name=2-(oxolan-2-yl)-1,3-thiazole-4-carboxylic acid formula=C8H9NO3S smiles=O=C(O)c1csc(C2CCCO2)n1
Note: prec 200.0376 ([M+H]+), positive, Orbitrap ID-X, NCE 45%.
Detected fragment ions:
> 30 % at m/z 71.0488 [C4H7O+].
5–30 % at m/z 43.0540 [C3H7+], 136.0214 [C7H6NS+], 200.0376 [C8H10NO3S+].
≤ 5 % at m/z 41.0384 [C3H5+], 111.9849 [C4H2NOS+], 129.9955 [C4H4NO2S+], 170.0270 [C7H8NO2S+], 182.0270 [C8H8NO2S+].
